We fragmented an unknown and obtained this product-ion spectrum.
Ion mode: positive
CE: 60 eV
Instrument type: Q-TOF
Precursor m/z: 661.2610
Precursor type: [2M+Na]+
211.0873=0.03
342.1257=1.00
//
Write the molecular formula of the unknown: C16H21N3O2S
What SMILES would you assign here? C(c1cnn(C)n1)S(=O)(=O)c1ccc(C2CCCCC2)cc1
